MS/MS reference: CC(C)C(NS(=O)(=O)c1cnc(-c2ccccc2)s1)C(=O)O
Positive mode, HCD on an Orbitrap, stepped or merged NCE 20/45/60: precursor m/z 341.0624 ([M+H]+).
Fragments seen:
small [below 5%]: 223.984 [C9H6NO2S2+] / 177.025 / 117.057 / 72.081 [C4H10N+] / 71.073 [C4H9N+] / 70.065 [C4H8N+]
medium [5-30%]: 241.010 [C9H9N2O2S2+] / 160.022 [C9H6NS+] / 134.018 / 121.011 / 58.995
large [above 30% of base peak]: 341.062 [C14H17N2O4S2+] / 295.057 [C13H15N2O2S2+] / 225.999 [C9H8NO2S2+] / 162.037 [C9H8NS+] / 161.029 [C9H7NS+] / 104.049
